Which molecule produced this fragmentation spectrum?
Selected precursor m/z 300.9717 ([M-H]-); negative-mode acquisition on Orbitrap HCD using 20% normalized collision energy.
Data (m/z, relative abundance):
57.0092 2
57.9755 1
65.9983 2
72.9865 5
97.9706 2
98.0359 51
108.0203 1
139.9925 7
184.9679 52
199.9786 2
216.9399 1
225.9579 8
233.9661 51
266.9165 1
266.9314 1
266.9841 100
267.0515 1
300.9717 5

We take [M-H]-, so the intact neutral weighs 300.9717 + 1.0073 = 301.9790 Da.
Of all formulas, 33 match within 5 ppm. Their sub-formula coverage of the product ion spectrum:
C8H4ClFN6O2S +0.3 ppm, 79%
C9H8ClN4O2PS -1.4 ppm, 99%
C10H8Cl2N4OS -2.0 ppm, 99%
C7H11ClN2O5S2 -2.7 ppm, 79%
Tie-break: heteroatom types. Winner C10H8Cl2N4OS (-2.0 ppm, RDBE 8); runner-up C9H8ClN4O2PS needs more element kinds.
Fragment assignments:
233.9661 C7H6Cl2N3S-, loss of C3HNO
139.9925 C4H2N3OS-, loss of C6H5Cl2N
98.0359 C3H4N3O-, loss of C7H3Cl2NS
72.9865 CHN2S-, loss of C9H6Cl2N2O
Rough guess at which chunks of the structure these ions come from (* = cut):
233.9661 *NNC(=S)Nc1ccc(Cl)c(Cl)c1
139.9925 *C(=S)NNC(=O)CC#N
98.0359 *NNC(=O)CC#N
Matched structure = iKIX1, C10H8Cl2N4OS, N#CCC(=O)NNC(=S)Nc1ccc(Cl)c(Cl)c1
